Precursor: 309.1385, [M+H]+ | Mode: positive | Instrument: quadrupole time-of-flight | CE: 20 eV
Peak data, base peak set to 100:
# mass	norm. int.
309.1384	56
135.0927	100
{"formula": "C14H20N4O2S", "fragments": "135.0927 C8H11N2+", "groups": "nitrile, sulfonamide, imidazole", "smiles": "CN(Cc1cn2c(n1)CCCC2)S(=O)(=O)CC1(C#N)CC1", "name": "1-(1-cyanocyclopropyl)-N-({5H,6H,7H,8H-imidazo[1,2-a]pyridin-2-yl}methyl)-N-methylmethanesulfonamide"}
